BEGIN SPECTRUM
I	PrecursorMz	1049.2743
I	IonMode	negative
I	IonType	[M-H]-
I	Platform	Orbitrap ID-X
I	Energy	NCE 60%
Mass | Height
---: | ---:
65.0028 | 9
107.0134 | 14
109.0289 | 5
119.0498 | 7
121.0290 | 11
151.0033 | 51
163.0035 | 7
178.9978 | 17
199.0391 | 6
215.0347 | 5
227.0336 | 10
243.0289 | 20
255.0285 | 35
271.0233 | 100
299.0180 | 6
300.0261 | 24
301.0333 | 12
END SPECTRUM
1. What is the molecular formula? C47H54O27
2. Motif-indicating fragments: 151.0033 = flavonoid A-ring RDA ion (1,3A-)
3. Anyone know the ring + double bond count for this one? 21
4. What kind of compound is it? Flavonoid glycosides
5. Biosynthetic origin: Shikimates and Phenylpropanoids; Flavonoids; Flavonols
6. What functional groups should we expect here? ester; phenol; alcohol; glycoside; benzene ring
7. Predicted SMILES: C1(CO)OC(OC2C(O)C(C)OC(OCC3OC(Oc4c(-c5ccc(O)c(O)c5)oc5cc(O)cc(O)c5c4=O)C(OC(=O)C=Cc4ccc(O)cc4)C(OC4OCC(O)C(O)C4O)C3O)C2O)C(O)C(O)C1O
8. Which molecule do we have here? Camelliquercetiside A
9. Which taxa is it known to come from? Camellia sinensis
